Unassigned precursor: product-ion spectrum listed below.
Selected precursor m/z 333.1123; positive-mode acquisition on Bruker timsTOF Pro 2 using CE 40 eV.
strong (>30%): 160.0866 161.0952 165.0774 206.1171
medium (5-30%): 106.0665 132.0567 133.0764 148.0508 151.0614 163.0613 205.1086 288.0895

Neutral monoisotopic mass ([M+H]+): 333.1123 - 1.0073 = 332.1050 Da
Taking C16H17ClN4O2 from the 83 candidates at 10 ppm (+3.1 ppm error, RDBE 10).
Subformula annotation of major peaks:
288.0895 C15H15ClN3O+, loss of formamide (or NH3 + CO) (CH3NO)
205.1086 C10H13N4O+, loss of C6H5ClO
165.0774 C7H9N4O+, loss of C9H9ClO
163.0613 C7H7N4O+, loss of C9H11ClO
161.0952 C11H13O+, loss of C5H5ClN4O
160.0866 C9H10N3+, loss of C7H8ClNO2
133.0764 C8H9N2+, loss of C8H9ClN2O2
Cleavage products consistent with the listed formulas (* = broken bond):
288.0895 *c1cncc(N2CCC(Oc3ccccc3Cl)CC2)n1
205.1086 *C1CCN(c2cncc(C(N)=O)n2)CC1
160.0866 *c1cncc(N2CCC(*)CC2)n1
Result: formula C16H17ClN4O2, SMILES NC(=O)c1cncc(N2CCC(Oc3ccccc3Cl)CC2)n1
Isomeric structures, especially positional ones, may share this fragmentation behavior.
